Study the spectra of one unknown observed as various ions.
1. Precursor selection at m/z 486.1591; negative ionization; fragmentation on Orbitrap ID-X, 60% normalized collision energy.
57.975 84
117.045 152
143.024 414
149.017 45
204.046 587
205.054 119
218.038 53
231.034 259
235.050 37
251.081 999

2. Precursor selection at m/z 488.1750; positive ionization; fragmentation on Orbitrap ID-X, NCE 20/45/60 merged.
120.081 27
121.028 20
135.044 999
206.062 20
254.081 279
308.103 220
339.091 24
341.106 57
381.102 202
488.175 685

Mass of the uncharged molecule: 487.1664 from 486.1591 as [M-H]-; 487.1677 from 488.1750 as [M+H]+.
Formula	C26H25N5O3S
Fragments	from the [M-H]- precursor, 231.034 C10H7N4OS-, 218.038 C10H8N3OS-, 205.054 C9H9N4S-, 57.975 CNS-
Smiles	COc1ccccc1C(=O)Nc1ccc(-c2nnc(SCC(=O)Nc3ccc(C)cc3)n2C)cc1
